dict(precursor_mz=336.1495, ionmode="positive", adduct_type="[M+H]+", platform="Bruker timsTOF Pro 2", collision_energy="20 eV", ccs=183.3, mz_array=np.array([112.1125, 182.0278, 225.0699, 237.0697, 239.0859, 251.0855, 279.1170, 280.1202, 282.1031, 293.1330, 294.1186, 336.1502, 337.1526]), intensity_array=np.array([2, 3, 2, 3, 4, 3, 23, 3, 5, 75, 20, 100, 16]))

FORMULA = C15H21N5O2S
RDBE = 8
SMILES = CC(C)N(C1CCC1)S(=O)(=O)c1cccc(-c2nnnn2C)c1
